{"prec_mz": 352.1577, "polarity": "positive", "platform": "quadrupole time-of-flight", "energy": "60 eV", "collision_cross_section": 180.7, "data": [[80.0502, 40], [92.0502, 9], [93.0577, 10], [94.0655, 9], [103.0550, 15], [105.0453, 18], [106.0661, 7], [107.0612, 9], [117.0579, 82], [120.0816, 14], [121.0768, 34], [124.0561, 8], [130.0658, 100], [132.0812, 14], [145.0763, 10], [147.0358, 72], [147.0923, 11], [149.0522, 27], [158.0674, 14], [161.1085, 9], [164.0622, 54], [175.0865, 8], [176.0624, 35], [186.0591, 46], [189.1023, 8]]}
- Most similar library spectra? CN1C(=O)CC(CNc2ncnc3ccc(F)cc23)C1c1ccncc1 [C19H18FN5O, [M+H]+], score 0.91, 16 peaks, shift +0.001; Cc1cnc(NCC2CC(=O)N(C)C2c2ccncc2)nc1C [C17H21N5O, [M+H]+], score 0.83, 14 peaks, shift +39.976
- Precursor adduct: [M+H]+
- Empirical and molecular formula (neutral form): C19H18FN5O
- Proposed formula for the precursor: C19H19FN5O+
- In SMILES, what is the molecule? CN1C(=O)CC(CNc2ncnc3cccc(F)c23)C1c1ccncc1
